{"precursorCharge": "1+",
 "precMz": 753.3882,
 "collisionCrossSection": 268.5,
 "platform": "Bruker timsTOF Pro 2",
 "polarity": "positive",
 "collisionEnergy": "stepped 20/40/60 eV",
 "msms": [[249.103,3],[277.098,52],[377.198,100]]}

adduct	[2M+H]+
formula	C22H24N4O2
fragments	377.198 C22H25N4O2+; 277.098 C17H13N2O2+
rdbe	13
smiles	C1CNC(CNC(=O)c2cn(-c3ccccc3)nc2-c2ccccc2OC)C1
